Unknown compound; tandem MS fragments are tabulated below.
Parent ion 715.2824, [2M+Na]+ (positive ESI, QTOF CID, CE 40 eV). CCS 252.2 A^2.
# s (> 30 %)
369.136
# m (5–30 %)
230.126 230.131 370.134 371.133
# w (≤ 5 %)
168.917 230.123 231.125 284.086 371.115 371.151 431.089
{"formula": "C17H22N4O2S", "smiles": "Cc1cscc1NC(=O)N1CCC(Oc2cccnc2N(C)C)C1"}
